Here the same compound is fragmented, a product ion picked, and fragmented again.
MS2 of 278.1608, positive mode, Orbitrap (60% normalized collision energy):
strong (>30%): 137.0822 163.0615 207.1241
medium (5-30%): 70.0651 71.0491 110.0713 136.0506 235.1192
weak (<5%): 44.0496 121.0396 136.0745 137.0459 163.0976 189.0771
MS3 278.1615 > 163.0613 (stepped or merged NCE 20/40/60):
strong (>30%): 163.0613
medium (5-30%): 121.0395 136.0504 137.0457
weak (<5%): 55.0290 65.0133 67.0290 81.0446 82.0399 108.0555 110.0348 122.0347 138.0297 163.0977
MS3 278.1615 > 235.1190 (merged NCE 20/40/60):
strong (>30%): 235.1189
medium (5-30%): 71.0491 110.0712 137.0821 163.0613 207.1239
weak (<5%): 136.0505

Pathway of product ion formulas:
C13H20N5O2+ -(C6H13NO)-> C7H7N4O+
C13H20N5O2+ -(C2H5N)-> C11H15N4O2+
1. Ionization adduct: [M+H]+
2. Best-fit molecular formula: C13H19N5O2
3. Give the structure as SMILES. C1CCOC1C(=O)Nc1cnc(N2CCNCC2)nc1
